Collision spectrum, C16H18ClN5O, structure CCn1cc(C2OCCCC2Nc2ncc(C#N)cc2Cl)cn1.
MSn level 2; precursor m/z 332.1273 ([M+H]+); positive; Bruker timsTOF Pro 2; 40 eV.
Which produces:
m/z 109.0765  999 | 179.1189  600 | 151.0875  376 | 123.0922  235 | 81.0449  180 | 83.0492  109 | 97.0768  100 | 218.0489  87 | 137.0714  66 | 154.0171  63 | 123.0558  59 | 135.0922  54 | 150.0797  52 | 149.1080  51 | 124.0765  40 | 95.0612  39.
